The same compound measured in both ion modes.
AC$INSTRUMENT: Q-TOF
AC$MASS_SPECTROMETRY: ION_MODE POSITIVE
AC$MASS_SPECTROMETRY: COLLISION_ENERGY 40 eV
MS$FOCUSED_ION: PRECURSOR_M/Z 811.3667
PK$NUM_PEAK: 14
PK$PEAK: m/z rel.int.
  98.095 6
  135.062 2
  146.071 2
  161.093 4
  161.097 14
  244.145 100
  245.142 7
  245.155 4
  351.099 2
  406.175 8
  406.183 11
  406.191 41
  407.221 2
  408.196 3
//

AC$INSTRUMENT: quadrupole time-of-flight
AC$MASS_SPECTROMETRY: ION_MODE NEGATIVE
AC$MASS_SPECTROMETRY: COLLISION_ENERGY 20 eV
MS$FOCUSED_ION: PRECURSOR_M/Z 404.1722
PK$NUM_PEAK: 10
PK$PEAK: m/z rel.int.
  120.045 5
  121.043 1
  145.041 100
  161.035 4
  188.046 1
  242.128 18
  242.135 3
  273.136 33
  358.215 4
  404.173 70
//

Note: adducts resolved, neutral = 405.1797 from 811.3667 as [2M+H]+; 405.1795 from 404.1722 as [M-H]-.
formula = C22H23N5O3
fragments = from the [M-H]- precursor, 273.136 C14H17N4O2-; 242.128 C14H16N3O-; 161.035 C8H5N2O2-; 145.041 C8H5N2O-; 120.045 C7H6NO-
smiles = O=C(NCC(=O)N1CCCCCC1c1noc(-c2ccccc2)n1)c1cccnc1
